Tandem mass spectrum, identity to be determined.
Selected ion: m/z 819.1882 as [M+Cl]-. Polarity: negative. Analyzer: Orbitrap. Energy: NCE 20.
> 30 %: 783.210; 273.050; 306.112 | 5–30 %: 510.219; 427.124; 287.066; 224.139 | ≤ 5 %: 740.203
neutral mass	784.2194
fragments	783.210 C38H36ClN8O7S-
formula	C38H37ClN8O7S
groups	amide, imide, benzene ring, thiophene, aryl chloride
smiles	N1=C(c2ccc(Cl)cc2)c2c(sc(C)c2C)-n2c(C)nnc2C1CC(=O)NCCCCNC(=O)COc1cccc2c1C(=O)N(C1CCC(=O)NC1=O)C2=O
name	dBET1
